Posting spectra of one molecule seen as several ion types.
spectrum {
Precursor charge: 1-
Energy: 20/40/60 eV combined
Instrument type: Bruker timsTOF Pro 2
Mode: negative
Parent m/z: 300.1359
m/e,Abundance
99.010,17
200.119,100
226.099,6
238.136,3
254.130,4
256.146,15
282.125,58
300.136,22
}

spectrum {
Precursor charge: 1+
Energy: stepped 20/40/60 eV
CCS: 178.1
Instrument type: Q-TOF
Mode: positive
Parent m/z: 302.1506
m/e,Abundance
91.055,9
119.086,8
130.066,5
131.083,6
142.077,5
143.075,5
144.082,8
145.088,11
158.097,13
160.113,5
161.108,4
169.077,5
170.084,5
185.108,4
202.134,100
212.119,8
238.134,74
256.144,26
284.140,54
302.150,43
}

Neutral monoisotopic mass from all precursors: 301.1432 from 300.1359 as [M-H]-; 301.1433 from 302.1506 as [M+H]+.
FORMULA: C16H19N3O3
FRAGMENTS: from the [M+H]+ precursor, 284.140 C16H18N3O2+, 256.144 C15H18N3O+, 238.134 C15H16N3+, 202.134 C12H16N3+, 119.086 C9H11+
SMILES: Cc1cc(C)c(-c2cc(NC(=O)CCC(=O)O)[nH]n2)cc1C
NAME: 3-{[3-(2,4,5-trimethylphenyl)-1H-pyrazol-5-yl]carbamoyl}propanoic acid
